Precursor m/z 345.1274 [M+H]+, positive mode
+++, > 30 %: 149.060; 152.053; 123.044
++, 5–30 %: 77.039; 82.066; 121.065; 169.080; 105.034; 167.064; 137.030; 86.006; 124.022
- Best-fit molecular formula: C18H20N2O3S
- State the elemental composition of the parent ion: C18H21N2O3S+
- Diagnostic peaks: 77.039 = phenyl
- Sum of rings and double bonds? 10
- Please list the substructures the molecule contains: amide, benzene ring, piperidine, thiazole
- Structure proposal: O=C(Cc1ccc2c(c1)OCCO2)N1CCC(c2nccs2)CC1
- Instrument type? Bruker timsTOF Pro 2
- Which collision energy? 60 eV
- Collision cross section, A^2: 183.1
